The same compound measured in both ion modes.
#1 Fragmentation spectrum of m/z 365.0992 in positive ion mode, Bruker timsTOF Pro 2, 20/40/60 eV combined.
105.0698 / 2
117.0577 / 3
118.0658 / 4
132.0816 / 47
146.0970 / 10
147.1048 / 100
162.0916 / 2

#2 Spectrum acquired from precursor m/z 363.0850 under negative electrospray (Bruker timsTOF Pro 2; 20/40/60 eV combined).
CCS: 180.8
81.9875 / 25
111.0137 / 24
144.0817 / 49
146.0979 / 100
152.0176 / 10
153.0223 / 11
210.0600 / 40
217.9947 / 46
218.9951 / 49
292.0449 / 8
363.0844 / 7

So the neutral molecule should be 364.0919 from 365.0992 as [M+H]+, 364.0923 from 363.0850 as [M-H]-.
Q: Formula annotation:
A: C17H20N2O3S2
Q: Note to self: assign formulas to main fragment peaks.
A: from the [M-H]- precursor, 217.9947 C7H8NO3S2-; 210.0600 C10H12NO2S-; 146.0979 C10H12N-; 144.0817 C10H10N-; 81.9875 C4H2S-
Q: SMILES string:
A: CCc1cccc2c1N(S(=O)(=O)c1ccc(CNC(C)=O)s1)CC2
